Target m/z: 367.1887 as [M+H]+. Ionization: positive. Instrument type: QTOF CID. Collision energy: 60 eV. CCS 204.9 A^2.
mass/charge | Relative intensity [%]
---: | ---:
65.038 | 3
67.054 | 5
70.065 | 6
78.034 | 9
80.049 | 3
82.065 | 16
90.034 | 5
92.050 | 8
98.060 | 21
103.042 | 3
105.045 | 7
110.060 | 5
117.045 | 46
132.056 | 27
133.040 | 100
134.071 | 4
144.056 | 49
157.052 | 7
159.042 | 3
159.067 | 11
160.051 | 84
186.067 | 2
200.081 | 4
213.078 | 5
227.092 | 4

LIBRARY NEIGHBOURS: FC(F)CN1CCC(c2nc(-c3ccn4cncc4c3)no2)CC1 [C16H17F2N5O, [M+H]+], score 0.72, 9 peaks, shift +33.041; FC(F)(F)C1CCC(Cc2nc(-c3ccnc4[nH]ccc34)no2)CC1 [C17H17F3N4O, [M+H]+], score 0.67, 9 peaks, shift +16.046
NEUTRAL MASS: 366.1804
CANDIDATE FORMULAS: C14H25F3N6S (+0.2 ppm), C12H27F4N4O2P (+1.8 ppm), C19H22N6O2 (+2.7 ppm), C19H24F6 (+8.7 ppm); 59 CHNOPSFCl formulas within 10 ppm
FORMULA: C19H22N6O2
PRECURSOR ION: C19H23N6O2+
DIAGNOSTIC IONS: 70.065 = pyrrolinium (proline/pyrrolidine immonium)
SMILES: O=C(N1CCCC1)N1CCC(c2nc(-c3ccn4cncc4c3)no2)CC1
